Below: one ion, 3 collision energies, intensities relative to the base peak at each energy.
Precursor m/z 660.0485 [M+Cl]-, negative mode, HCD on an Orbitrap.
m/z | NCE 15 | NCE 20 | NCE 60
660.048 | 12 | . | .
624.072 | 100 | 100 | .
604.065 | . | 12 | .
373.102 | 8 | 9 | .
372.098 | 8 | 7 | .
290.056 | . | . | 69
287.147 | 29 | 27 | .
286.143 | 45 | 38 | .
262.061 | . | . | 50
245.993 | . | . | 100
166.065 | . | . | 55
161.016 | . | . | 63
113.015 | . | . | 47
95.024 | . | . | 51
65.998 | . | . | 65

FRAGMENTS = 624.072 C26H16ClF9N3O3-, 604.065 C26H15ClF8N3O3-, 95.024 C4H3N2O-, 65.998 C3NO-
FORMULA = C26H17ClF9N3O3
SMILES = c1(C(=O)NCC(=O)NCC(F)(F)F)ccc(C2=NOC(c3cc(Cl)cc(C(F)(F)F)c3)(C(F)(F)F)C2)c2ccccc12
NAME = Afoxolaner
